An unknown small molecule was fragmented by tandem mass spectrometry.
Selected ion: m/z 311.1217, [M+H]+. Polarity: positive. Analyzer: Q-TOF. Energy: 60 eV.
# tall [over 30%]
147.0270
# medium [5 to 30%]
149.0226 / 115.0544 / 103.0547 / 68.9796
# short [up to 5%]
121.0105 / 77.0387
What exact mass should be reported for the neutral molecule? 310.1140. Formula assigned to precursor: C18H19N2OS+. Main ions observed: 147.0270 C9H7S+; 115.0544 C9H7+; 103.0547 C8H7+; 77.0387 C6H5+. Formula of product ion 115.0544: C9H7+. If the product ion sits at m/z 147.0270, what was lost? C9H12N2O. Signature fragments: 77.0387 = phenyl. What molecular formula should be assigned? C18H18N2OS. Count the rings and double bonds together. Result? 11. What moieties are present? amide; tertiary amine; benzene ring; thiophene. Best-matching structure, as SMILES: CN(Cc1ccc(C(N)=O)cc1)Cc1csc2ccccc12.
